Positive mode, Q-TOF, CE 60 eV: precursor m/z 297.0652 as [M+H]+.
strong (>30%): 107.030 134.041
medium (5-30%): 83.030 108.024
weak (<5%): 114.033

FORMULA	C14H8F4N2O
GROUPS	nitrile, benzene ring, pyridine, trifluoromethyl, aryl fluoride
SMILES	C(#N)c1ccc(Cn2cc(C(F)(F)F)ccc2=O)c(F)c1
